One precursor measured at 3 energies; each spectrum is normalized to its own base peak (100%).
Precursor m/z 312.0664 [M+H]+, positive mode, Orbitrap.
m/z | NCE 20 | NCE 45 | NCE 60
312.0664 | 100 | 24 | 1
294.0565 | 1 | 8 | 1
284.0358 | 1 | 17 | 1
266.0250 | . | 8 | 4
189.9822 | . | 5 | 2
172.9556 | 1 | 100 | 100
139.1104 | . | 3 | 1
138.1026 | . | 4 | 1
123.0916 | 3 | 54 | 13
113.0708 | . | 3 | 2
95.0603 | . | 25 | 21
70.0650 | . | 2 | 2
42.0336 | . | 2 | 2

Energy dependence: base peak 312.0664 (C14H16Cl2N3O+) at low CE -> 172.9556 (C7H3Cl2O+) at high CE.
1. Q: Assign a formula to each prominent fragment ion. 284.0358 C12H12Cl2N3O+; 172.9556 C7H3Cl2O+; 123.0916 C7H11N2+; 95.0603 C5H7N2+
2. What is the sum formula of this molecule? C14H15Cl2N3O
3. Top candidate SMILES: c1(C)c(NC(=O)c2c(Cl)cccc2Cl)c(C)nn1CC
